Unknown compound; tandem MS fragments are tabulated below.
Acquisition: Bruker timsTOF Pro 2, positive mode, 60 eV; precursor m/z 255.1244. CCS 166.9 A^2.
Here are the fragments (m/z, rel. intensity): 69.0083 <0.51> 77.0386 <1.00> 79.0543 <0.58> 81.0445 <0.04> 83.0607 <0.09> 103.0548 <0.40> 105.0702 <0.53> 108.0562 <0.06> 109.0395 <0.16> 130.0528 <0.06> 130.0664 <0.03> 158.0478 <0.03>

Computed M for [M+H]+: 255.1244 - 1.0073 = 254.1171
Candidates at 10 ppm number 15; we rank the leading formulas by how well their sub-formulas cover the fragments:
C14H14N4O +1.4 ppm, 100%
C11H15FN4O2 -3.1 ppm, 99%
C12H19N2O2P -5.1 ppm, 99%
Result: C14H14N4O (+1.4 ppm, RDBE 10). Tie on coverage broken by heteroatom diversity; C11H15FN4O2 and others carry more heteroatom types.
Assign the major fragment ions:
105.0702 C8H9+, loss of C6H6N4O
103.0548 C8H7+, loss of C6H8N4O
79.0543 C6H7+, loss of C8H8N4O
77.0386 C6H5+, loss of C8H10N4O; phenyl
69.0083 C2HN2O+, loss of C12H14N2
Assign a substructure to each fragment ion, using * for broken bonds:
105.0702 *Cc1ccc(C)cc1
103.0548 *Cc1ccc(C)cc1
79.0543 *c1ccc(*)cc1
77.0386 *c1ccc(*)cc1
Verdict: 5-(1-methyl-1H-pyrazol-5-yl)-3-[(4-methylphenyl)methyl]-1,2,4-oxadiazole, formula C14H14N4O, SMILES n1oc(-c2ccnn2C)nc1Cc1ccc(C)cc1.
